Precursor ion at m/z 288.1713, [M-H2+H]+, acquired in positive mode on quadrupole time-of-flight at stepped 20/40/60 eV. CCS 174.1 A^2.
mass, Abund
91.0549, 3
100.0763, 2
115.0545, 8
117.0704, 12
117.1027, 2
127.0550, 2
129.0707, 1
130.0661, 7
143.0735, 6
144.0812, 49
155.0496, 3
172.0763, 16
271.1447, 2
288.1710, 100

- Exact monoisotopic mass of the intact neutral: 289.1790
- Which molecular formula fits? C16H23N3O2
- Identify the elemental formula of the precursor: C16H22N3O2+
- Write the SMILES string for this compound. NCC1CN(C(=O)Cc2cccc3c2CCNC3)CCO1
